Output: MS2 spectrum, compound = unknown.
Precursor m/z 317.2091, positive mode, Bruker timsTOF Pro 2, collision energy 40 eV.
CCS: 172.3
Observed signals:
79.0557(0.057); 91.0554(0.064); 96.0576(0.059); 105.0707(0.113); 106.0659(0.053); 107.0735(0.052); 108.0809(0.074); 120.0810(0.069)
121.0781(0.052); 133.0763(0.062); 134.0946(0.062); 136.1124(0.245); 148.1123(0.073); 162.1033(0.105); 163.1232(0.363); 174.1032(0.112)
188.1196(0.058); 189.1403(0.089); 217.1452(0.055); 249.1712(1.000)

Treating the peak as [M+H]+ leaves a neutral of 317.2091 - 1.0073 = 316.2018 Da.
We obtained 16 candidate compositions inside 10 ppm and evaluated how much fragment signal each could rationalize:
C16H24N6O +2.1 ppm, 96%
C16H32N2S2 +3.6 ppm, 51%
C15H28N2O5 +6.3 ppm, 57%
Formula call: C16H24N6O | +2.1 ppm | RDBE 8
What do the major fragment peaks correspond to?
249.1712 C13H21N4O+, loss of C3H4N2
174.1032 C10H12N3+, loss of C6H13N3O
163.1232 C10H15N2+, loss of C6H10N4O
136.1124 C9H14N+, loss of C7H11N5O
105.0707 C8H9+, loss of C8H16N6O
Solution: 5-[(3R,4R)-4-cyclopropyl-1-[2-(1H-imidazol-1-yl)ethyl]pyrrolidin-3-yl]-3-(methoxymethyl)-1H-1,2,4-triazole (C16H24N6O), SMILES COCc1n[nH]c(C2CN(CCn3ccnc3)CC2C2CC2)n1.
